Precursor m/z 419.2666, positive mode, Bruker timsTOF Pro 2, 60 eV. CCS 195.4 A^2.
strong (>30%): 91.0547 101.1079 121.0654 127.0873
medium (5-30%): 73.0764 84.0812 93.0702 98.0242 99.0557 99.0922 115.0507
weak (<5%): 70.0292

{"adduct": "[M+H]+", "neutral_mass": "418.2580", "precursor_ion": "C22H35N4O4+", "fragments": "127.0873 C6H11N2O+, 121.0654 C8H9O+, 101.1079 C5H13N2+, 99.0922 C5H11N2+, 99.0557 C4H7N2O+, 98.0242 C4H4NO2+, 93.0702 C7H9+, 91.0547 C7H7+", "diagnostic_ions": "91.0547 = benzyl/tropylium", "formula": "C22H34N4O4", "rdbe": "8", "groups": "amide; methoxy; urea; benzene ring", "smiles": "CCC(C)NC(=O)CCNC(=O)N1CCCN(C(=O)Cc2ccccc2OC)CC1"}
